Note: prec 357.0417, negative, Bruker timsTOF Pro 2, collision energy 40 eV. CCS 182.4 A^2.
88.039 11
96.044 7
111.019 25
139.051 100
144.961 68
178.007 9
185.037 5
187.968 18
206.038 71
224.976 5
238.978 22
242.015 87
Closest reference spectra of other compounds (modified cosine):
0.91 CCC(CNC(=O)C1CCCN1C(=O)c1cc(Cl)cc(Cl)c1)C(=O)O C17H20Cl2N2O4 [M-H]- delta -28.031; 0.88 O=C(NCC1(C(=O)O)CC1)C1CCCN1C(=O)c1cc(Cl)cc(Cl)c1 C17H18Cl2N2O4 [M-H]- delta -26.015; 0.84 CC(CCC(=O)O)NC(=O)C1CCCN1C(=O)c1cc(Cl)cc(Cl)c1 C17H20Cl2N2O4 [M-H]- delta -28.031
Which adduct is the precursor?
[M-H]-
Q: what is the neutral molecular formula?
C15H16Cl2N2O4
Give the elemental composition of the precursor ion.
C15H15Cl2N2O4-
Propose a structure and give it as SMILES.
O=C(O)CCNC(=O)C1CCCN1C(=O)c1cc(Cl)cc(Cl)c1
